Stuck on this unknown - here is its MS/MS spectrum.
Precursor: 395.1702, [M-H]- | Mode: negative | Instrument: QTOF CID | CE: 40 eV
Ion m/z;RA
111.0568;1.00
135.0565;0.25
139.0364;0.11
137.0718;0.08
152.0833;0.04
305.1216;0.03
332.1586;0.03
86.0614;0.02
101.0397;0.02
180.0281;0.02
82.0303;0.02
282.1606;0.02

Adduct [M-H]- -> M = 395.1702 + 1.0073 = 396.1775 Da
Accurate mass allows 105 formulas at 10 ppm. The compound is C19H23F3N4O2 (+0.4 ppm, 9 rings plus double bonds).
Breaking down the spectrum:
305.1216 C15H15F2N4O-, loss of C4H7FO
152.0833 C7H10N3O-, loss of C12H12F3NO
139.0364 C8H5F2-, loss of C11H17FN4O2
137.0718 C7H9N2O-, loss of C12H13F3N2O
135.0565 C7H7N2O-, loss of C12H15F3N2O
111.0568 C5H7N2O-, loss of C14H15F3N2O
Result: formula C19H23F3N4O2, SMILES CC(C)c1nc(C2(NC(=O)NC(c3ccccc3)C(F)(F)F)CCCC2)no1
Alternative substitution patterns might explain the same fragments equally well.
